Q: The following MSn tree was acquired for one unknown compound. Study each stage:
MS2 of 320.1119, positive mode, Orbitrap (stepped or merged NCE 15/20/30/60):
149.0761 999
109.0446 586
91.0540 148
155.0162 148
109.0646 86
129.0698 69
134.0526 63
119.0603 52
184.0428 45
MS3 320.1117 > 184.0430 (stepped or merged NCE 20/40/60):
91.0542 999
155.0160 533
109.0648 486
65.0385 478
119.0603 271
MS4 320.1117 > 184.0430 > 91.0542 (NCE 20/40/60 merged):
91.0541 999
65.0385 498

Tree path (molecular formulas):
C17H19FNO2S+ -(C9H9F)-> C8H10NO2S+ -(CH3NO2S)-> C7H7+
- Selected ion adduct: [M+H]+
- Which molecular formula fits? C17H18FNO2S
- Identify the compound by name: Ro 67-7476
- Output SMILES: Cc1ccc(S(=O)(=O)N2CCCC2c2ccc(F)cc2)cc1
